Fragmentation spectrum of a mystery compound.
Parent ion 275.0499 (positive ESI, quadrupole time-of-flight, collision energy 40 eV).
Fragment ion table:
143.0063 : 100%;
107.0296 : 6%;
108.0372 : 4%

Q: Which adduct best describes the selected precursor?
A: [M+H]+
Q: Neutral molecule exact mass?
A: 274.0422
Q: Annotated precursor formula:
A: C13H9ClFN4+
Q: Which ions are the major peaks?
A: 143.0063 C7H5ClF+; 108.0372 C7H5F+; 107.0296 C7H4F+
Q: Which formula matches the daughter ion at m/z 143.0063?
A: C7H5ClF+
Q: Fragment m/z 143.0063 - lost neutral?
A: C6H4N4
Q: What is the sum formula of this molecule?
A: C13H8ClFN4
Q: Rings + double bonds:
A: 11
Q: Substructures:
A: nitrile; benzene ring; imidazole; pyrazole; aryl fluoride; aryl chloride
Q: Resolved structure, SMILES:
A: N#Cc1cnn2ccn(Cc3cc(F)ccc3Cl)c12
